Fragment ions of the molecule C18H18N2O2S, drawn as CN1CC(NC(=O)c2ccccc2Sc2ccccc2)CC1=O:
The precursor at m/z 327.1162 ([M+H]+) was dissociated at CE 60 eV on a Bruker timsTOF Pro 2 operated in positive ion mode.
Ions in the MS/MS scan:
|m/z|intensidad|
|:---|:---|
|98.0602|18|
|141.0703|2|
|152.0629|6|
|183.0273|4|
|184.0346|100|
|213.0378|16|
